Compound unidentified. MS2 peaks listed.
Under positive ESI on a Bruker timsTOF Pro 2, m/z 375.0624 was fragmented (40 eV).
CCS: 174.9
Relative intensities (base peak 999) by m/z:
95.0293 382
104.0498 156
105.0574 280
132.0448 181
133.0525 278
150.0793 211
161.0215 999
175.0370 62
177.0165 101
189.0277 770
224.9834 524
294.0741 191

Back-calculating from [M+H]+, 375.0624 - 1.0073 yields a neutral mass of 374.0551 Da.
182 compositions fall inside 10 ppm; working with C15H13F3N2O4S (+0.8 ppm; RDBE 9).
Proposed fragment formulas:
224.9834 C7H4F3O3S+, loss of C8H10N2O
161.0215 C7H4F3O+, loss of C8H10N2O3S
150.0793 C8H10N2O+, loss of C7H4F3O3S
133.0525 C8H7NO+, loss of C7H7F3NO3S
132.0448 C8H6NO+, loss of C7H8F3NO3S
105.0574 C7H7N+, loss of C8H7F3NO4S
104.0498 C7H6N+, loss of C8H8F3NO4S
The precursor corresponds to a C15H13F3N2O4S species with structure CN(c1ccccc1C(N)=O)S(=O)(=O)c1ccc(OC(F)(F)F)cc1.
